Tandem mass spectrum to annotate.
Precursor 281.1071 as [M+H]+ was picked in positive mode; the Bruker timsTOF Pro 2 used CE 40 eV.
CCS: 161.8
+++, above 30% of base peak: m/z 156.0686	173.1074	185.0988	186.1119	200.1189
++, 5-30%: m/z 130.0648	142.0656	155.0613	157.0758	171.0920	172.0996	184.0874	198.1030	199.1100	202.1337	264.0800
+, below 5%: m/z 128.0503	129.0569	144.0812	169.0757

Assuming [M+H]+, what neutral mass results? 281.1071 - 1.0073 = 280.0998 Da.
Filtering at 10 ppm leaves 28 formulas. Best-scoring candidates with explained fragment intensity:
C12H16N4O2S +1.5 ppm, 100%
C9H17FN4O3S -2.6 ppm, 99%
C10H18FN2O4P +3.6 ppm, 87%
C10H21N2O3PS -4.4 ppm, 90%
C9H14F2N4O4 +5.4 ppm, 93%
Formula C12H16N4O2S matches the most product ion signal (+1.5 ppm, 7 rings plus double bonds).
Annotated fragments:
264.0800 C12H14N3O2S+, loss of ammonia (H3N)
202.1337 C12H16N3+, loss of HNO2S
200.1189 C12H14N3+, loss of H3NO2S
173.1074 C11H13N2+, loss of CH4N2O2S
172.0996 C11H12N2+, loss of CH5N2O2S
157.0758 C10H9N2+, loss of C2H8N2O2S
156.0686 C10H8N2+, loss of C2H9N2O2S
Matched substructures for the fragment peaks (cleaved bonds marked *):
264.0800 *S(=O)(=O)NCc1cc(N(C)C)nc2ccccc12
202.1337 *NCc1cc(N(C)C)nc2ccccc12
200.1189 *NCc1cc(N(C)C)nc2ccccc12
173.1074 *c1cc(N(C)C)nc2ccccc12
Annotation: CN(C)c1cc(CNS(N)(=O)=O)c2ccccc2n1, C12H16N4O2S
